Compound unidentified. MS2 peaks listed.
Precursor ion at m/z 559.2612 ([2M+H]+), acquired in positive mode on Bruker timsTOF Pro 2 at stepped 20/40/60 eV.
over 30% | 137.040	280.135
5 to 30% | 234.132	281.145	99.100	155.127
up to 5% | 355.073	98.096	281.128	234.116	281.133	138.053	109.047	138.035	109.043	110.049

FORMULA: C15H18FNO3
NAME: 1-(4-fluoro-2-methylbenzoyl)-3-methylpiperidine-2-carboxylic acid
SMILES: Cc1cc(F)ccc1C(=O)N1CCCC(C)C1C(=O)O
